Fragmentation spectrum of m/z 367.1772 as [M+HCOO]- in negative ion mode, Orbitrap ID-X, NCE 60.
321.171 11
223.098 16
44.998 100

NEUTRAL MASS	322.1794
CANDIDATE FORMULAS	C19H30S2 (+0.3 ppm), C11H23F5N4O (-0.6 ppm), C19H22N4O (-1.1 ppm), C14H22F4N4 (+2.9 ppm), C16H31FOS2 (-3.2 ppm); 13 CHNOPSFCl formulas within 5 ppm
FORMULA	C19H22N4O
SMILES	Cc1c(-c2cccc(NC(=O)CC(C)(C)C)c2)nc2ncccn12
